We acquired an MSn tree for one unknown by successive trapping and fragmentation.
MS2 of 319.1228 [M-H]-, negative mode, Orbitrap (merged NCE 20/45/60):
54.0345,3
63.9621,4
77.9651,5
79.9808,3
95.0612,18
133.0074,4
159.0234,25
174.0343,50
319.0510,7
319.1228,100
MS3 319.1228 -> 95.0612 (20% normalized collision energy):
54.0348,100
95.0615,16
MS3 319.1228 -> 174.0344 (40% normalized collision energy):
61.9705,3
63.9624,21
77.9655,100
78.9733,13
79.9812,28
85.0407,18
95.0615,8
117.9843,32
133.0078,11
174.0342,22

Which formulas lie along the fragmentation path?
C15H19N4O2S- -(C10H12N2O2S)-> C5H7N2-
C15H19N4O2S- -(C10H11N)-> C5H8N3O2S-
FORMULA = C15H20N4O2S
SMILES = Cc1nn(C)cc1S(=O)(=O)NCC1Cc2ccccc2CN1
